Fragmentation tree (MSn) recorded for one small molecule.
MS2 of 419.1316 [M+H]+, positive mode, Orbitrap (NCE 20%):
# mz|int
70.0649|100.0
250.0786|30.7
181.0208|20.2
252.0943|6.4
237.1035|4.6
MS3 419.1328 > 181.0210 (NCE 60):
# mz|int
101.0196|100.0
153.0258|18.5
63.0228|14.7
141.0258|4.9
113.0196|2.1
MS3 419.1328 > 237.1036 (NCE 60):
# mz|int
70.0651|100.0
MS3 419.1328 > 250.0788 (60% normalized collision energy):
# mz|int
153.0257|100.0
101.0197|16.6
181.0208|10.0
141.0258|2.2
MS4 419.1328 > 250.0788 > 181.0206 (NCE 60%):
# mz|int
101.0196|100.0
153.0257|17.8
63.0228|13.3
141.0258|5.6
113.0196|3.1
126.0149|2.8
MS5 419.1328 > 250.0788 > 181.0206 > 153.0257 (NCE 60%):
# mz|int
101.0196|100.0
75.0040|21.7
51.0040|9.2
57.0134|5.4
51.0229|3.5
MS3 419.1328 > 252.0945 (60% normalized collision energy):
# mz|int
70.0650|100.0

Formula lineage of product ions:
C20H18F3N4O3+ -(C12H15FN2O2)-> C8H3F2N2O+
C20H18F3N4O3+ -(C8H4F2N2O)-> C12H14FN2O2+
C20H18F3N4O3+ -(C8H8FNO2)-> C12H10F2N3O+ -(C4H7N)-> C8H3F2N2O+ -(CO)-> C7H3F2N2+
C20H18F3N4O3+ -(C8H6FNO2)-> C12H12F2N3O+
Formula	C20H17F3N4O3
Smiles	c1(F)cc(NC(=O)N2CCCC2c2nc(-c3ccc(F)cc3F)no2)ccc1OC
